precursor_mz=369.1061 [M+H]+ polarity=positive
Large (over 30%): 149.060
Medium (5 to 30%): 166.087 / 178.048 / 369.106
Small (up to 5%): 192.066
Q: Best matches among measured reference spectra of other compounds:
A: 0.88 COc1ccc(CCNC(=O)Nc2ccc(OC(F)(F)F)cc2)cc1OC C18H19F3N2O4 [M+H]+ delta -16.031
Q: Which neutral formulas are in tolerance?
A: C10H21ClF3N4O3P (-1.0 ppm), C17H15F3N2O4 (+1.2 ppm), C20H17FN2O2S (-1.8 ppm), C12H21F4O6P (-6.4 ppm); 140 CHNOPSFCl formulas within 10 ppm
Q: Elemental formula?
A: C17H15F3N2O4
Q: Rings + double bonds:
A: 10
Q: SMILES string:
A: O=C(NCCc1ccc2c(c1)OCO2)Nc1ccc(OC(F)(F)F)cc1
Q: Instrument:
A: Bruker timsTOF Pro 2
Q: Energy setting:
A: 20 eV
Q: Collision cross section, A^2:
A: 181.0
